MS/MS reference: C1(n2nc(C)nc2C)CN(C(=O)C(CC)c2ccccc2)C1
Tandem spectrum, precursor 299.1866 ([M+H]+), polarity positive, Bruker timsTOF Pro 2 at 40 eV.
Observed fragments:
S [> 30 %]: 98.0718, 91.0546
M [5–30 %]: 119.0863
W [≤ 5 %]: 124.0878
